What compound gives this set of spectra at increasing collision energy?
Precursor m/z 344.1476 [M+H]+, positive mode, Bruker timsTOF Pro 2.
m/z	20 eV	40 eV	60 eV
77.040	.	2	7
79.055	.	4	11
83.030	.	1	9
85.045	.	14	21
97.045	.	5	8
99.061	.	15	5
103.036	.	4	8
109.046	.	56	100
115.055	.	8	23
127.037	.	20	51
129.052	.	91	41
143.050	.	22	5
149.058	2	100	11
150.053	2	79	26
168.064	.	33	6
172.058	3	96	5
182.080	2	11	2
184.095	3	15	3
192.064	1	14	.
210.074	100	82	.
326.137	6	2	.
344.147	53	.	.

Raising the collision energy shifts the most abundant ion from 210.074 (C8H11F3NO2+) to 109.046 (C4H7F2O+).
FORMULA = C17H20F3NO3
SMILES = O=C(N1CCC(C(O)C(F)(F)F)CC1)C1(O)Cc2ccccc2C1
